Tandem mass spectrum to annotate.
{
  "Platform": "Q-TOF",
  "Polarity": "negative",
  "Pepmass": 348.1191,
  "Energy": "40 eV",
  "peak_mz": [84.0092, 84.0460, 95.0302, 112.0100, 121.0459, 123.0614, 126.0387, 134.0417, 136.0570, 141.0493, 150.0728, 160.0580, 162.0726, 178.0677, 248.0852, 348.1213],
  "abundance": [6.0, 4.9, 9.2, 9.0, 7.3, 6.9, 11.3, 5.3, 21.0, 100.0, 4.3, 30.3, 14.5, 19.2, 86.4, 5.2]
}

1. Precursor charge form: [M-H]-
2. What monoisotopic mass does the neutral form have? 349.1260
3. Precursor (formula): C17H19FN3O2S-
4. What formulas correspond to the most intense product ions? 178.0677 C10H9FNO-; 162.0726 C10H9FN-; 160.0580 C10H7FN-; 141.0493 C6H9N2S-; 136.0570 C8H7FN-
5. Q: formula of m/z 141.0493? C6H9N2S-
6. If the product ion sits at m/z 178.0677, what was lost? C7H10N2OS
7. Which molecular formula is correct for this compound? C17H20FN3O2S
8. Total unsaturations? 9
9. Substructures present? alcohol; urea; benzene ring; pyrrolidine; thiazole; aryl fluoride
10. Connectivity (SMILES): CCc1nc(NC(=O)N2CC(O)CC2c2cccc(F)c2)sc1C
11. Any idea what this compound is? N-(4-ethyl-5-methyl-1,3-thiazol-2-yl)-2-(3-fluorophenyl)-4-hydroxypyrrolidine-1-carboxamide
